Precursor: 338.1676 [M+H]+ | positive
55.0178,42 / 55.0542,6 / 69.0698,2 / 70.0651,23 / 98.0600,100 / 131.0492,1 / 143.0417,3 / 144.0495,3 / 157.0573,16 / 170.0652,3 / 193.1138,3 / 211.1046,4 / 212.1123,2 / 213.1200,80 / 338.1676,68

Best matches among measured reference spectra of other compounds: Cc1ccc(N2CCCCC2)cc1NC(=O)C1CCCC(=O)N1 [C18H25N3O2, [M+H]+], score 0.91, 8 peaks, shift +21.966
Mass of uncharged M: 337.1602
Formula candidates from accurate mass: C17H21F2N3O2 (+0.4 ppm), C22H24ClN (+1.8 ppm), C13H28N3O3PS (+4.2 ppm); 21 CHNOPSFCl formulas within 5 ppm
Based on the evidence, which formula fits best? C17H21F2N3O2
Which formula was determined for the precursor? C17H22F2N3O2+
Annotate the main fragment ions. 213.1200 C11H15F2N2+; 98.0600 C5H8NO+; 55.0178 C3H3O+
Structural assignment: C1CCC(C(=O)Nc2cc(F)c(F)cc2N2CCCCC2)NC1=O
Instrument: Orbitrap ID-X
Collision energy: merged NCE 20/30/60
